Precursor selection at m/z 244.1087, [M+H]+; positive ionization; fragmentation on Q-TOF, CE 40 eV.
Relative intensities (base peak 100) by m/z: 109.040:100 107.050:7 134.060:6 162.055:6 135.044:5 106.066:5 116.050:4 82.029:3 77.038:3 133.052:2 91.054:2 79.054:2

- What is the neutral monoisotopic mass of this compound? 243.1008
- Formula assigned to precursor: C13H14N3O2+
- Interpreted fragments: 162.055 C9H8NO2+; 134.060 C8H8NO+; 116.050 C8H6N+; 109.040 C5H5N2O+; 107.050 C7H7O+; 106.066 C7H8N+
- What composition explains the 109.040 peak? C5H5N2O+
- Fragment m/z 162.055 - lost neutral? C4H6N2
- What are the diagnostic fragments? 107.050 = hydroxybenzyl; 91.054 = benzyl/tropylium; 77.038 = phenyl
- Neutral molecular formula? C13H13N3O2
- From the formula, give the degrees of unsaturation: 9
- Functional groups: amide; phenol; benzene ring; pyrazole
- Assigned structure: Cn1cc(C(=O)N2Cc3ccc(O)cc3C2)cn1
